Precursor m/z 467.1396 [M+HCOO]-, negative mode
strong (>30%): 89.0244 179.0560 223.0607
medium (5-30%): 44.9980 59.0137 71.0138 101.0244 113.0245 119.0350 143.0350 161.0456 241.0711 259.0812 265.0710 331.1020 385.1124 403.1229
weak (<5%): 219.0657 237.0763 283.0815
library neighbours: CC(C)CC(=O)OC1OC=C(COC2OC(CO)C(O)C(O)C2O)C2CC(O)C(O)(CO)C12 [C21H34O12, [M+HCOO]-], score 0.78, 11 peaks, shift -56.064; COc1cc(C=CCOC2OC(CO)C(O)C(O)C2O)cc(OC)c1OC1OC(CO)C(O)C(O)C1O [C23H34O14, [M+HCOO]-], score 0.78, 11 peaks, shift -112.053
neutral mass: 422.1424
candidate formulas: C17H26O12 (-2.4 ppm), C16H23N8O2PS (+2.8 ppm), C16H24ClF5N2O3 (+4.3 ppm), C19H21ClF2N6O (-4.6 ppm); 100 CHNOPSFCl formulas within 5 ppm
formula: C17H26O12
fragments: 385.1124 C17H21O10-, 241.0711 C11H13O6-, 223.0607 C11H11O5-, 179.0560 C6H11O6-, 89.0244 C3H5O3-
np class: Terpenoids / Monoterpenoids / Iridoids monoterpenoids
groups: ester, alcohol, methoxy, glycoside
smiles: COC(=O)C1=COC(OC2OC(CO)C(O)C(O)C2O)C2C1(O)CC(O)C2(C)O
name: Lamiide
reported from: Phyla dulcis, Phlomis linearis, Phlomis aurea and 17 more
instrument: Orbitrap ID-X
collision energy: 20% (normalized)
